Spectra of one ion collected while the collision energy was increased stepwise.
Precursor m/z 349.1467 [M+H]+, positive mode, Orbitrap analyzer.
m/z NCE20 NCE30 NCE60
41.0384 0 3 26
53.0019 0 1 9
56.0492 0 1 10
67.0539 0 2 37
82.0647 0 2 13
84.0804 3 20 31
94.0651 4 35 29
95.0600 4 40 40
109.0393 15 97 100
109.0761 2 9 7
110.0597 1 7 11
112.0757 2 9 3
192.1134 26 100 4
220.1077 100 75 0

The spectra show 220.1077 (C11H14N3O2+) as the strongest signal at low energy, with 109.0393 (C5H5N2O+) taking its place at high energy.
formula: C17H18F2N4O2
smiles: O=C(Nc1cc(F)ccc1F)N1CCCC(c2nc(C3CC3)no2)C1
